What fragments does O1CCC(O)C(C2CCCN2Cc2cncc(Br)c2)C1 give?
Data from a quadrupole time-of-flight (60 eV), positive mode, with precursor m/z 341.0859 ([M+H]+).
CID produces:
77.040=2 (C6H5+)
79.055=4 (C6H7+)
90.035=17 (C6H4N+)
91.042=23 (C6H5N+)
93.058=4 (C6H7N+)
116.934=4
142.950=25
169.961=100 (C6H5BrN+)
171.977=6 (C6H7BrN+)
